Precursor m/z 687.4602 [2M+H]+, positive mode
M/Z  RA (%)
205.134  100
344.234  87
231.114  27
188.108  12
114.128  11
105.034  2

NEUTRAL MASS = 343.2260
FORMULA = C20H29N3O2
SMILES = CC1(CNC(=O)NC2CCN(C(=O)c3ccccc3)CC2)CCCC1
INSTRUMENT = Bruker timsTOF Pro 2
COLLISION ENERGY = 40 eV
CCS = 271.8
